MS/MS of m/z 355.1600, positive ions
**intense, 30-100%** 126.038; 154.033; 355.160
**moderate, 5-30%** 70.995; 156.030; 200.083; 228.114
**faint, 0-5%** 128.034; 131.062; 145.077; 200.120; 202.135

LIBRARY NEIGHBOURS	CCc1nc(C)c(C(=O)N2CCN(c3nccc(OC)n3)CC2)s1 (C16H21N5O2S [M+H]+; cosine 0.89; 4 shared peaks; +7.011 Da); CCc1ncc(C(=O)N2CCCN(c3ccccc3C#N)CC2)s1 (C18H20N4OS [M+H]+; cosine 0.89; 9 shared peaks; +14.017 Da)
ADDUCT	[M+H]+
FORMULA	C19H22N4OS
PRECURSOR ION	C19H23N4OS+
FRAGMENTS	228.114 C13H14N3O+; 200.083 C11H10N3O+; 154.033 C7H8NOS+; 145.077 C9H9N2+; 131.062 C8H7N2+; 126.038 C6H8NS+
SMILES	CCc1nc(C)c(C(=O)N2CCCN(c3ccccc3C#N)CC2)s1
INSTRUMENT	Bruker timsTOF Pro 2
COLLISION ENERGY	stepped 20/40/60 eV
CCS	180.9
